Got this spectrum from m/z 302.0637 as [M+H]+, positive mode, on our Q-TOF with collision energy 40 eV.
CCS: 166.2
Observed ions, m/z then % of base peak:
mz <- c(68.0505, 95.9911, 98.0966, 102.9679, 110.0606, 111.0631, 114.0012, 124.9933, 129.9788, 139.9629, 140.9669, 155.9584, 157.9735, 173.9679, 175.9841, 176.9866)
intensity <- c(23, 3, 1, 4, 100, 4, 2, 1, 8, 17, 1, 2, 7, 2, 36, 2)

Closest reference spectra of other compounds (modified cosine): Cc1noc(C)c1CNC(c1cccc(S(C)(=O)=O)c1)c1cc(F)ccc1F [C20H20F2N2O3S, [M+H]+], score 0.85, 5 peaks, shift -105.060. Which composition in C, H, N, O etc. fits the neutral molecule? C11H15N3O3S2. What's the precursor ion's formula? C11H16N3O3S2+. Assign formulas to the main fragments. 175.9841 C5H6NO2S2+; 139.9629 C5H2NS2+; 129.9788 C4H4NS2+; 110.0606 C6H8NO+; 68.0505 C4H6N+. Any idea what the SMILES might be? Cc1noc(C)c1CNCc1ccsc1S(N)(=O)=O.
